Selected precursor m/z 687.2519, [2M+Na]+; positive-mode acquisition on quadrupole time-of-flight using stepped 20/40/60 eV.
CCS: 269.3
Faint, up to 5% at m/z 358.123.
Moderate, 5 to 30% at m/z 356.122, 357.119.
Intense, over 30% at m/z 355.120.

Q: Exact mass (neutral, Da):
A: 332.1307
Q: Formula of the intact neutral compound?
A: C16H20N4O2S
